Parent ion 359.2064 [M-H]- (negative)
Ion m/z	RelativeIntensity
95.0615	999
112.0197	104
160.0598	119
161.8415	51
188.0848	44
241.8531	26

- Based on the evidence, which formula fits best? C17H27F3N4O
- Can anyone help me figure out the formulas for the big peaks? 188.0848 C10H10N3O-; 160.0598 C7H8F2NO-; 95.0615 C5H7N2-
- In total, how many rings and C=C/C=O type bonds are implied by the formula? 5
- SMILES: c1(CC)nccn1C1CCCN(C(=O)NC(C(C)CC)C(F)(F)F)C1
- MS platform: Bruker timsTOF Pro 2
- Collision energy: 40 eV
- CCS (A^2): 203.8
